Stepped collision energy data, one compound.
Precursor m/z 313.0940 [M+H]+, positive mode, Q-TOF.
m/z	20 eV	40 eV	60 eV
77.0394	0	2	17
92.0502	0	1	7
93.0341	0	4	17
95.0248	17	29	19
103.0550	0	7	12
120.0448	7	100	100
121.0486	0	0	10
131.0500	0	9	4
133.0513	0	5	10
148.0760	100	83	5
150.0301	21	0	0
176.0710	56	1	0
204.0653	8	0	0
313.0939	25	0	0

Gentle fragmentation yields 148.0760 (C9H10NO+) as the main ion, while stronger fragmentation makes 120.0448 (C7H6NO+) the main ion.
fragments	176.0710 C10H10NO2+; 150.0301 C6H4N3O2+; 148.0760 C9H10NO+; 120.0448 C7H6NO+; 103.0550 C8H7+; 93.0341 C6H5O+; 77.0394 C6H5+
formula	C15H12N4O4
smiles	CC1Oc2ccccc2N(Cc2nc(-c3cocn3)no2)C1=O
name	2-methyl-4-{[3-(1,3-oxazol-4-yl)-1,2,4-oxadiazol-5-yl]methyl}-3,4-dihydro-2H-1,4-benzoxazin-3-one
